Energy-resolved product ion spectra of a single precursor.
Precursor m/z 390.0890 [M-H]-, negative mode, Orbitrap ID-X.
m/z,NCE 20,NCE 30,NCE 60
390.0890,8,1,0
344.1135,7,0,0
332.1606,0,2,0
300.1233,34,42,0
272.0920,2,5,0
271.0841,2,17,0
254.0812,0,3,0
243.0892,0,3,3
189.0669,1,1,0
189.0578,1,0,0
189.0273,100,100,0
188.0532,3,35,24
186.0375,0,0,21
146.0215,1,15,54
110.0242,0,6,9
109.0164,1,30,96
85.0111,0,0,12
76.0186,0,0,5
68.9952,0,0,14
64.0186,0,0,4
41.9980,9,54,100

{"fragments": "188.0532 C11H10NS-; 186.0375 C11H8NS-; 68.9952 CF3-; 41.9980 CNO-", "formula": "C19H16F3N3OS", "smiles": "Cc1sc(CCNC(=O)c2ccc(C(F)(F)F)nc2)nc1-c1ccccc1"}
